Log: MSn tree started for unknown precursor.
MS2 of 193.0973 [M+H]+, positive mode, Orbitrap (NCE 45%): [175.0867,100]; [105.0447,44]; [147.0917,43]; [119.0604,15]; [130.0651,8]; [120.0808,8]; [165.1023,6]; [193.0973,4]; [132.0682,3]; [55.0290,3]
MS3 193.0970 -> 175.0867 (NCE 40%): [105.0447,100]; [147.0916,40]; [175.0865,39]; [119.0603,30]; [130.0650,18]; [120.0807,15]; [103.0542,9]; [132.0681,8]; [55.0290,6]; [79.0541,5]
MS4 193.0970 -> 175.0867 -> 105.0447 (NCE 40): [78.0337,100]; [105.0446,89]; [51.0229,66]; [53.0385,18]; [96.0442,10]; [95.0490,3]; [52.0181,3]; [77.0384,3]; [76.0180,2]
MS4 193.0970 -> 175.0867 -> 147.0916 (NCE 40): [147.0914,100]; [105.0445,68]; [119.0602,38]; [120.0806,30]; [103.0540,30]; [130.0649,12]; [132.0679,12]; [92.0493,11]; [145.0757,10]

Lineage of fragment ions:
C10H13N2O2+ -(H2O)-> C10H11N2O+ -(C4H6O)-> C6H5N2+
C10H13N2O2+ -(H2O)-> C10H11N2O+ -(CO)-> C9H11N2+
Which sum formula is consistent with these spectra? C10H12N2O2
Predicted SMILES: Nc1nc2c(cc1C(=O)O)CCCC2
